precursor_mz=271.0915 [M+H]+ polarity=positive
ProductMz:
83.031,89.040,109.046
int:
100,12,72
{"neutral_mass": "270.0838", "candidate_formulas": "C12H15FN2O2S (+1.5 ppm), C7H11ClN10 (-5.3 ppm), C9H19O7P (-9.7 ppm); 28 CHNOPSFCl formulas within 10 ppm", "formula": "C12H15FN2O2S", "precursor_ion": "C12H16FN2O2S+", "diagnostic_ions": "109.046 = fluorobenzyl", "smiles": "CCN(CCC#N)S(=O)(=O)c1ccc(C)c(F)c1", "instrument": "Bruker timsTOF Pro 2", "collision_energy": "60 eV", "ccs": "154.4"}
